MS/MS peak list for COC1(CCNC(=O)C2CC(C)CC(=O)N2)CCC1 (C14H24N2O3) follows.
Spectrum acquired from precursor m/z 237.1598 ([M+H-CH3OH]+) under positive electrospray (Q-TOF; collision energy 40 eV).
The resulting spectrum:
69.034  40, 77.039  9, 79.055  38, 81.071  33, 98.099  2, 112.076  100, 124.076  4, 157.097  4
CCS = 169.8
